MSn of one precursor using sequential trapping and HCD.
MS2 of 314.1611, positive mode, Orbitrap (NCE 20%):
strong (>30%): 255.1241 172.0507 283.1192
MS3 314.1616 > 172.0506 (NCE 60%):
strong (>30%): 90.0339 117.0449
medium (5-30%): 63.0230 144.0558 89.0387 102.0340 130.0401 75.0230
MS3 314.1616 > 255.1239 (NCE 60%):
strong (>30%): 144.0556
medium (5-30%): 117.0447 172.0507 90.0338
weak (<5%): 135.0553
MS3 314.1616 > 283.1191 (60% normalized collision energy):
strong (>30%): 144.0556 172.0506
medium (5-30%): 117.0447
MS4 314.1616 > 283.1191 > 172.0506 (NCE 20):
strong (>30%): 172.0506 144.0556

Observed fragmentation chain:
C16H20N5O2+ -(C7H14N2O)-> C9H6N3O+
C16H20N5O2+ -(C2H5NO)-> C14H15N4O+
C16H20N5O2+ -(CH5N)-> C15H15N4O2+ -(C6H9NO)-> C9H6N3O+
ADDUCT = [M+H]+
FORMULA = C16H19N5O2
SMILES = CNC(=O)C1CCCCN1C(=O)c1cccc(-c2ncn[nH]2)c1
